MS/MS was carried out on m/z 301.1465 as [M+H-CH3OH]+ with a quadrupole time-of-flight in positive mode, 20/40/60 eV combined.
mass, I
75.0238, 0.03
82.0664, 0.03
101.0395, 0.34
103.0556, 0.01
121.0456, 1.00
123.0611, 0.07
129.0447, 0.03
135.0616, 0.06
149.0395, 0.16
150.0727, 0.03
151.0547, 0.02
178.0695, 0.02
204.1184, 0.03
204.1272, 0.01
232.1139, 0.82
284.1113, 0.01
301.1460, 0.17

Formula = C17H21FN4O2
Fragments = 232.1139 C14H15FNO+; 149.0395 C9H6FO+; 121.0456 C8H6F+
Smiles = COC(C)(C(=O)N1CCC(n2cncn2)CC1)c1ccccc1F
Name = 2-(2-fluorophenyl)-2-methoxy-1-[4-(1H-1,2,4-triazol-1-yl)piperidin-1-yl]propan-1-one
